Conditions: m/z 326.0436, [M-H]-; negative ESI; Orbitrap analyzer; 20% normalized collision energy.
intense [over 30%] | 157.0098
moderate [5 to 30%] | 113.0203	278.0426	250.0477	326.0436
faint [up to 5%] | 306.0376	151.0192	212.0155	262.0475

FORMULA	C15H9F4NO3
FRAGMENTS	306.0376 C15H7F3NO3-; 278.0426 C14H7F3NO2-; 113.0203 C6H3F2-
SMILES	O=C(COC(=O)c1ccc(F)cc1F)Nc1cc(F)cc(F)c1
